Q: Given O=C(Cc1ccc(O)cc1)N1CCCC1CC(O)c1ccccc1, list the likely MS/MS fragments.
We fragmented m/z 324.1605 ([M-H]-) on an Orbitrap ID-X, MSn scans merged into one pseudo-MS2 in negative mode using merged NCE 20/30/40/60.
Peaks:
218.1185:100% <C13H16NO2->
324.1603:77% <C20H22NO3->
107.0502:41% <C7H7O->
120.0455:20% <C7H6NO->
133.0294:17% <C8H5O2->
132.0217:11% <C8H4O2->
123.0452:7% <C7H7O2->
106.0424:6% <C7H6O->
93.0346:5% <C6H5O->
246.1134:4% <C14H16NO3->
118.0299:3% <C7H4NO->
104.0268:2%
